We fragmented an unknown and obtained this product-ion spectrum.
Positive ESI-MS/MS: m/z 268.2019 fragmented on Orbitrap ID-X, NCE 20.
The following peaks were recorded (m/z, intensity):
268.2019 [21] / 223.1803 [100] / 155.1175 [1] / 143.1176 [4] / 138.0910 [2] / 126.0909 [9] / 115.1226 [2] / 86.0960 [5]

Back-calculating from [M+H]+, 268.2019 - 1.0073 yields a neutral mass of 267.1946 Da.
The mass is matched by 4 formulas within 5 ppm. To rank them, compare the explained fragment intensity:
C14H25N3O2 -0.2 ppm, 100%
C11H26FN3O3 -4.5 ppm, 87%
C7H25N9S -2.8 ppm, 6%
Fragments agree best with C14H25N3O2, which has 4 rings plus double bonds and a -0.2 ppm error.
Going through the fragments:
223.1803 C13H23N2O+, loss of formamide (or NH3 + CO) (CH3NO)
143.1176 C7H15N2O+, loss of C7H11NO
126.0909 C7H12NO+, loss of C7H14N2O
86.0960 C5H12N+, loss of C9H14N2O2
Bond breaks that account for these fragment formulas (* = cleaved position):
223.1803 *C(C)(NCc1nc(C(C)(C)C)co1)C(C)C
143.1176 *CNC(C)(C(N)=O)C(C)C
126.0909 *c1nc(C(C)(C)C)co1
86.0960 *NC(*)(C)C(C)C
Confirmed: CC(C)C(C)(NCc1nc(C(C)(C)C)co1)C(N)=O (C14H25N3O2).
